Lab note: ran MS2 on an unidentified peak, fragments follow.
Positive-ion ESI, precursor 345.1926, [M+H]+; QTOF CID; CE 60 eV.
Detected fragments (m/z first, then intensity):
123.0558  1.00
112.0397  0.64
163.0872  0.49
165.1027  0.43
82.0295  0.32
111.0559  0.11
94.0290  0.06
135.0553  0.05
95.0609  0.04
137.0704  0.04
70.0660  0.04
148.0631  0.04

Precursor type [M+H]+; M(neutral) = 345.1926 - 1.0073 = 344.1853 Da.
Of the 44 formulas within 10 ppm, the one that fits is C18H24N4O3 (+1.4 ppm, RDBE 9).
Fragment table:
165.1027 C9H13N2O+, loss of C9H12N2O2
163.0872 C9H11N2O+, loss of C9H14N2O2
123.0558 C6H7N2O+, loss of C12H18N2O2
112.0397 C5H6NO2+, loss of C13H19N3O
82.0295 C4H4NO+, loss of C14H21N3O2
Final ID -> COc1cc(CN2CCC(Oc3cccnc3N3CCCC3)C2)on1 | C18H24N4O3
FYI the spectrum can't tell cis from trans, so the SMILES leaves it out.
